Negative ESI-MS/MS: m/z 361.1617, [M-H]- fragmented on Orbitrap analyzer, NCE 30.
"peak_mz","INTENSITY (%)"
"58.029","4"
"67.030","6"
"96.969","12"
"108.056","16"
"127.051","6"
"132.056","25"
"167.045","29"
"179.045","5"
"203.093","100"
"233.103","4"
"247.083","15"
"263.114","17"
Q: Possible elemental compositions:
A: C16H25ClF2N4O (+1.3 ppm), C9H27FN8O2S2 (+2.0 ppm), C17H31O4PS (+2.5 ppm), C16H22N6O4 (-3.5 ppm); 33 CHNOPSFCl formulas within 5 ppm
Q: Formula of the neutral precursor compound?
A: C16H22N6O4
Q: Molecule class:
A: Organic acids and derivatives > Carboxylic acids and derivatives > Amino acids, peptides, and analogues
Q: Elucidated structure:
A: NC(=O)C1CCCN1C(=O)C(Cc1cnc[nH]1)NC(=O)C1CCC(=O)N1
Q: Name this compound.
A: protirelin
Q: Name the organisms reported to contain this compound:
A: Homo sapiens
